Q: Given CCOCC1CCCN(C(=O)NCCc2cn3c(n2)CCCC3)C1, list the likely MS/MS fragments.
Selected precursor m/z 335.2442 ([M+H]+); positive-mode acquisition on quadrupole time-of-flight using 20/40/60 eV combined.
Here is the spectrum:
abundant, 30-100%: 192.114 [C10H14N3O+] | less abundant, 5-30%: 149.108 [C9H13N2+]; 136.100 [C8H12N2+]; 335.245 [C18H31N4O2+] | low abundance, 0-5%: 107.061 [C6H7N2+]; 144.139 [C8H18NO+]; 108.068 [C6H8N2+]
Ion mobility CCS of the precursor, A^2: 185.8
